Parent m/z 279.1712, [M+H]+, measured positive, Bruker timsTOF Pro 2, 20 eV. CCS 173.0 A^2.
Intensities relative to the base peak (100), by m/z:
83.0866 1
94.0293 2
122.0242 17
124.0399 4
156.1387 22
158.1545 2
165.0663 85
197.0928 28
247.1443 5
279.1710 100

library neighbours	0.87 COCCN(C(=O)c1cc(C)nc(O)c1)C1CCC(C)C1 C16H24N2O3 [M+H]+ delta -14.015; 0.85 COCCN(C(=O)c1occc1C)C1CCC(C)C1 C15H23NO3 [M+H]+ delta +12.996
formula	C15H22N2O3
fragments	247.1443 C14H19N2O2+, 197.0928 C9H13N2O3+, 165.0663 C8H9N2O2+, 156.1387 C9H18NO+, 124.0399 C6H6NO2+, 122.0242 C6H4NO2+
smiles	COCCN(C(=O)c1cncc(O)c1)C1CCC(C)C1
name	5-hydroxy-N-(2-methoxyethyl)-N-(3-methylcyclopentyl)pyridine-3-carboxamide
